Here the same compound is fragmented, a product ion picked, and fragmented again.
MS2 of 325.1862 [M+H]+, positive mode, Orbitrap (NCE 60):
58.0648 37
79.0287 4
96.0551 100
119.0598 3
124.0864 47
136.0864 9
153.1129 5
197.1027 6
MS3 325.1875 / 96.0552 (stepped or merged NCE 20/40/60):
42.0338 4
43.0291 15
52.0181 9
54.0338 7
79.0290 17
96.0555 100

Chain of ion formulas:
C15H25N4O4+, minus C11H19NO4 gives C4H6N3+
1. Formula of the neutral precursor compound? C15H24N4O4
2. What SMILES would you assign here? CCOC(=O)n1nc(N)c2c1C(C)(C)N(C(=O)OC(C)(C)C)C2
